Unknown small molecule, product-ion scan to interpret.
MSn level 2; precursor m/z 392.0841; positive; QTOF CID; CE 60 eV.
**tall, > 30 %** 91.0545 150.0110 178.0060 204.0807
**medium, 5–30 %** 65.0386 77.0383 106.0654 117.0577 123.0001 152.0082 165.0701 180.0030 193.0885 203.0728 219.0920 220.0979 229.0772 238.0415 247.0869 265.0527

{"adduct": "[M+H]+", "formula": "C18H18ClN3O3S", "smiles": "CN(C)S(=O)(=O)c1cccc(CNC(=O)c2[nH]c3ccccc3c2Cl)c1"}
